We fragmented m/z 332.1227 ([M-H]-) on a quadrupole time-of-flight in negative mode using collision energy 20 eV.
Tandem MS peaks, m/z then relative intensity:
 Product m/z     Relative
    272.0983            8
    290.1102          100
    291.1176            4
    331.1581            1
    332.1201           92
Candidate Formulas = C19H21ClFNO (+1.2 ppm), C17H17F2N3O2 (+3.3 ppm), C11H19F4N3O4 (-3.6 ppm), C10H23NO11 (+8.6 ppm), C10H22F3N5S2 (+9.3 ppm); 52 CHNOPSFCl formulas within 10 ppm
Formula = C17H17F2N3O2
Fragments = 291.1176 C15H15F2N3O-, 290.1102 C15H14F2N3O-, 272.0983 C15H12F2N3-
Smiles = c1c(C(=O)Nc2cc(F)c(F)cc2NC(C)=O)cccc1N(C)C
